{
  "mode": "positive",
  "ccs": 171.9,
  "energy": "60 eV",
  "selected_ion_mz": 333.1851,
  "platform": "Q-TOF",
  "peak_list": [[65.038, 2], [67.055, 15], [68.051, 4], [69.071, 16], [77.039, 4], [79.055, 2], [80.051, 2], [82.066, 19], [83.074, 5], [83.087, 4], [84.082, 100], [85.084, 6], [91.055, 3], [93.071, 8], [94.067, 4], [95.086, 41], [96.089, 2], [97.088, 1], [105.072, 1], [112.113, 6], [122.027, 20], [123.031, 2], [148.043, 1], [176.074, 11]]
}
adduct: [M+H]+
formula: C15H28N2O4S
smiles: CCS(=O)(=O)N1CCC(C(=O)NC2CCOC(C)(C)C2)CC1
